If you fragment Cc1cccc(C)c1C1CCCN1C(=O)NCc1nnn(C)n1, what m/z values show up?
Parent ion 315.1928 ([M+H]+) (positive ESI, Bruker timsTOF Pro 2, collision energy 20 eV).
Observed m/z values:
[69.045,2] C3H5N2+
[70.065,25] C4H8N+
[114.078,100] C3H8N5+
[119.086,4] C9H11+
[133.065,25]
[140.057,8] C4H6N5O+
[159.117,8] C12H15+
[174.128,3] C12H16N+
[185.097,7] C13H13O+
[202.123,16] C13H16NO+
[209.115,13] C8H13N6O+
[315.192,10] C16H23N6O+
Ion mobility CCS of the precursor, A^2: 171.5
